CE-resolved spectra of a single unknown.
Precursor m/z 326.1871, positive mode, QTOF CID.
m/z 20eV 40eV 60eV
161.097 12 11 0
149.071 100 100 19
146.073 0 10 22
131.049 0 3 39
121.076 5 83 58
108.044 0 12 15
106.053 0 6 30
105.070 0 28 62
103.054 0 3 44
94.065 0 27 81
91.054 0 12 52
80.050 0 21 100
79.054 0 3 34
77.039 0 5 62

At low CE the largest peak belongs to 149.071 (C8H9N2O+); by high CE, 80.050 (C5H6N+) is largest.
Question: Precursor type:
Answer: [M+H]+
Question: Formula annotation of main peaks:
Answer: 161.097 C11H13O+; 149.071 C8H9N2O+; 146.073 C8H8N3+; 131.049 C9H7O+; 121.076 C7H9N2+; 106.053 C6H6N2+; 105.070 C8H9+; 103.054 C8H7+
Question: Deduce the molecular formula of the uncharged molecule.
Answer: C19H23N3O2
Question: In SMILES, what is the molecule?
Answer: COc1ccccc1C1(CNC(=O)c2cn(C)nc2C2CC2)CC1
